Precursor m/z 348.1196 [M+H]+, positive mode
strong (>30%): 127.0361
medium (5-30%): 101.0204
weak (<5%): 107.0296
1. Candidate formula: C14H19F2N3O3S
2. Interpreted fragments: 127.0361 C7H5F2+, 107.0296 C7H4F+
3. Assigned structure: N(C)(C)S(=O)(=O)NC1CCCN(Cc2ccc(F)cc2F)C1=O
4. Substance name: 1-[(2,4-difluorophenyl)methyl]-3-[(dimethylsulfamoyl)amino]piperidin-2-one
5. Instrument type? Bruker timsTOF Pro 2
6. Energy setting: 60 eV
7. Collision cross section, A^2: 247.7
